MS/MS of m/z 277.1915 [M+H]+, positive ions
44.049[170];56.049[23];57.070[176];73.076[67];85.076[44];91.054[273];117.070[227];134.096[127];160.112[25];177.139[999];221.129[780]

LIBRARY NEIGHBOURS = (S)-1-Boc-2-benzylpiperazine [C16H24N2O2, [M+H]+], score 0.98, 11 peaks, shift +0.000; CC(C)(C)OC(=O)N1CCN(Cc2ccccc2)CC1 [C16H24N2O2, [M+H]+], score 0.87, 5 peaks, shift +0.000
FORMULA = C16H24N2O2
GROUPS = secondary amine; carbamate; benzene ring; piperazine
SMILES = CC(C)(C)OC(=O)N1CCNC(Cc2ccccc2)C1
NAME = 1-BOC-3-BENZYLPIPERAZINE
INSTRUMENT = Orbitrap ID-X
COLLISION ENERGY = merged NCE 15/20/60
